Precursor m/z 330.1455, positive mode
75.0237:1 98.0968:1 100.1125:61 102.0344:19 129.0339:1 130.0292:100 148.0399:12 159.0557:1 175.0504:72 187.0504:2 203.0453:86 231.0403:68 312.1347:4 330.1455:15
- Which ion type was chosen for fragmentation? [M+H]+
- Formula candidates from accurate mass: C12H22F3N3O2S (-0.8 ppm), C17H19N3O4 (+2.0 ppm), C15H21F2N3OS (+2.7 ppm); 46 CHNOPSFCl formulas within 10 ppm
- Give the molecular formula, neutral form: C17H19N3O4
- Interpreted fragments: 231.0403 C11H7N2O4+; 203.0453 C10H7N2O3+; 175.0504 C9H7N2O2+; 130.0292 C8H4NO+; 100.1125 C6H14N+
- Interpret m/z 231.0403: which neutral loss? C6H13N
- Top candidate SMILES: O=C(O)c1nn(CC(=O)N2CCCCCC2)c(=O)c2ccccc12
- Any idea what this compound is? 3-[2-(azepan-1-yl)-2-oxoethyl]-4-oxo-3,4-dihydrophthalazine-1-carboxylic acid
- Instrument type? Bruker timsTOF Pro 2
- CE: stepped 20/40/60 eV
- Collision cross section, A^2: 174.9
